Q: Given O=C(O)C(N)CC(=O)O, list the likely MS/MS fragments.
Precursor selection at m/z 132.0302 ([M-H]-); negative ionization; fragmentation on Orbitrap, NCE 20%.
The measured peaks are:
pk 71.0134 13, pk 88.0400 100, pk 114.0192 6, pk 115.0033 27, pk 132.0298 38
